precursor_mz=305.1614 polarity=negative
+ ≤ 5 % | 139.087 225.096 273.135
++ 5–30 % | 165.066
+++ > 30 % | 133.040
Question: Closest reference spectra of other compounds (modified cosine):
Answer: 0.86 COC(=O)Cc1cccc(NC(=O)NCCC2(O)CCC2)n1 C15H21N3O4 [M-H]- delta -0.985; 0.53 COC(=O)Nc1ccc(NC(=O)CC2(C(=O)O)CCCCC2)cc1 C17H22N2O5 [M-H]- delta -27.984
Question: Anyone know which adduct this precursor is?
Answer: [M-H]-
Question: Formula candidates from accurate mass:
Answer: C13H24F2N4S (-1.0 ppm), C10H23ClN8O (+1.1 ppm), C15H22N4O3 (-1.7 ppm), C10H22F4N4O2 (+2.6 ppm), C15H25ClF2N2 (+4.1 ppm); 8 CHNOPSFCl formulas within 5 ppm
Question: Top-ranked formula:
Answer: C15H22N4O3
Question: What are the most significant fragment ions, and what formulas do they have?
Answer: 165.066 C8H9N2O2-; 139.087 C7H11N2O-; 133.040 C7H5N2O-
Question: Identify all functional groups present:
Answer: methoxy; secondary amine; urea; carbamate; benzene ring
Question: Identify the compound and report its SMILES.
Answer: CNC1(CNC(=O)Nc2cccc(NC(=O)OC)c2)CCC1
Question: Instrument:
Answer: Orbitrap ID-X
Question: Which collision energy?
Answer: 20% (normalized)
